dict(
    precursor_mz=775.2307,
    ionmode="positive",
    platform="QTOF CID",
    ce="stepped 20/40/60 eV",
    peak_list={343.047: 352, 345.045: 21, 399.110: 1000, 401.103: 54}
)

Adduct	[2M+Na]+
Formula	C17H20N4O4S
Smiles	CNS(=O)(=O)c1ccc(C(=O)Nc2nc3ccccc3n2C(C)(C)C)o1
